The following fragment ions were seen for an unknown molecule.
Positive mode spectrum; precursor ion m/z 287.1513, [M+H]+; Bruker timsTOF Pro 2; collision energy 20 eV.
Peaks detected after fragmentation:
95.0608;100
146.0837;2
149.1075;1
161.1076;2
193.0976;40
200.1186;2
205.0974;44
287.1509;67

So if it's [M+H]+, the molecule itself is 287.1513 - 1.0073 = 286.1440 Da.
formula_candidates=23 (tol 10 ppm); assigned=C15H18N4O2; error=+3.7 ppm; rdbe=9
Diagnostic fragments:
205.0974 C11H13N2O2+, loss of C4H6N2
193.0976 C10H13N2O2+, loss of C5H6N2
95.0608 C5H7N2+, loss of C10H12N2O2
Substructure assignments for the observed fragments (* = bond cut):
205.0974 *CNc1cccc(N2CCOC2=O)c1C
193.0976 *Nc1cccc(N2CCOC2=O)c1C
95.0608 *Cc1n[nH]cc1C
The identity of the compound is c1(N2CCOC2=O)cccc(NCc2n[nH]cc2C)c1C, formula C15H18N4O2.
